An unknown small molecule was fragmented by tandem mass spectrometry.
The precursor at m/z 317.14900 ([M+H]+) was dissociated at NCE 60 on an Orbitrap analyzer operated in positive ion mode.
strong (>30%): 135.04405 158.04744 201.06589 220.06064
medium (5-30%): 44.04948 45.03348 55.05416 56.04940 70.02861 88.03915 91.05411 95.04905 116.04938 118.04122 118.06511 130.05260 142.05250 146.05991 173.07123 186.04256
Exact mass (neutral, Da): 316.1423. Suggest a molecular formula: C17H20N2O4. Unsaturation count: 9. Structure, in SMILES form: COc1ccccc1-c1cc(C(=O)N2CCOCCC2C)no1.
